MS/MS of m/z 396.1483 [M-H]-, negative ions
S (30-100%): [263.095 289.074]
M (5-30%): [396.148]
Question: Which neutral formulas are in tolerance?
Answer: C22H24ClN3O2 (-0.3 ppm), C13H26F3NO9 (-1.0 ppm), C17H27ClF3N3S (-2.7 ppm), C19H25ClFN3O3 (-3.2 ppm), C18H17F2N9 (-4.8 ppm); 54 CHNOPSFCl formulas within 5 ppm
Question: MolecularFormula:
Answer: C22H24ClN3O2
Question: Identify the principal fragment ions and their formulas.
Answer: 289.074 C15H14ClN2O2-, 263.095 C14H16ClN2O-
Question: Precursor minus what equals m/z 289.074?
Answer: C7H9N
Question: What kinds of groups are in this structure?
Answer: amide, benzene ring, aryl chloride
Question: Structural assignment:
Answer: C(C(C)C)n1c(=O)c(CCC(=O)Nc2cccc(C)c2)nc2cc(Cl)ccc21
Question: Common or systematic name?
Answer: 3-(7-chloro-4-isobutyl-3-oxo-3,4-dihydro-2-quinoxalinyl)-N-(3-methylphenyl)propanamide
Question: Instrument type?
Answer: Orbitrap ID-X
Question: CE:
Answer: NCE 20%
